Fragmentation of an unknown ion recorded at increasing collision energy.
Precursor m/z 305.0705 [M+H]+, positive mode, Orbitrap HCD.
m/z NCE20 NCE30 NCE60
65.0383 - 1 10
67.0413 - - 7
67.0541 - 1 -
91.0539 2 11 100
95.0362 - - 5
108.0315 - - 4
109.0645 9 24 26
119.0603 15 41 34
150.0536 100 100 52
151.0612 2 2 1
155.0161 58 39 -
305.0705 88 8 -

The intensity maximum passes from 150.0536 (C6H6N4O+) at low energy to 91.0539 (C7H7+) at high energy.
{"fragments": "155.0161 C7H7O2S+, 150.0536 C6H6N4O+, 91.0539 C7H7+", "formula": "C13H12N4O3S", "smiles": "Cc1ccc(S(=O)(=O)n2nc(-c3ccco3)nc2N)cc1"}
